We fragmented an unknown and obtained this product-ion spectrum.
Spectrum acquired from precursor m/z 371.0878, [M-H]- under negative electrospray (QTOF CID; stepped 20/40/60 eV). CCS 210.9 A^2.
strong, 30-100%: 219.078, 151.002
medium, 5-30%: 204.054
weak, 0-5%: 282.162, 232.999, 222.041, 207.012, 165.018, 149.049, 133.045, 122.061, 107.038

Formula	C19H17FN2O3S
Groups	amide, methoxy, benzene ring, thiophene, aryl fluoride
Smiles	COc1cccc(NC(=O)CN(C)C(=O)c2cc3c(F)cccc3s2)c1
